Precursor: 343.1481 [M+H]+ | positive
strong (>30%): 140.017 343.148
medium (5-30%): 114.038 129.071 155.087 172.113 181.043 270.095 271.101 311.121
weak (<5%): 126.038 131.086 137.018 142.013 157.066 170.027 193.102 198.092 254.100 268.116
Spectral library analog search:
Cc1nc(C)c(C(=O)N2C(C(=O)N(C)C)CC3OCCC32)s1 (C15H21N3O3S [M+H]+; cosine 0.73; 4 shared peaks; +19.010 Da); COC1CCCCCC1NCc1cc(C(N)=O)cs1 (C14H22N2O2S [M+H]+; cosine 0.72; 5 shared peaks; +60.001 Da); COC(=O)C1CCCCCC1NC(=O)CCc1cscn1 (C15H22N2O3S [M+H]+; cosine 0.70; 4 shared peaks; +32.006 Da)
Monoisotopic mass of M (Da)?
342.1402
Formula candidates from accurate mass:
C19H22N2O2S (+1.8 ppm), C18H24ClFO3 (+3.0 ppm), C12H25ClFN4O2P (+6.0 ppm); 65 CHNOPSFCl formulas within 10 ppm
Provide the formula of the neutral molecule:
C19H22N2O2S
Product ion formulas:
311.121 C18H19N2OS+; 181.043 C8H9N2OS+; 172.113 C12H14N+; 155.087 C12H11+; 140.017 C6H6NOS+; 131.086 C10H11+; 129.071 C10H9+; 114.038 C5H8NS+
Sum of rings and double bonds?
10
Compound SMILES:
COCc1nc(C)c(C(=O)NCC2C3CCc4ccccc4C32)s1
Instrument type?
Bruker timsTOF Pro 2
Energy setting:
20 eV
Collision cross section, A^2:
191.6
